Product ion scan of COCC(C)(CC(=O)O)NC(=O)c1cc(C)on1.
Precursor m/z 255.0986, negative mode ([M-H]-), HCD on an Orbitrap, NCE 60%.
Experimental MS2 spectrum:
strong (>30%): 82.029 [C4H4NO-]
medium (5-30%): 40.019 [C2H2N-] 41.003 [C2HO-] 41.998 [CNO-]
weak (<5%): 64.019 [C4H2N-] 65.998 [C3NO-]
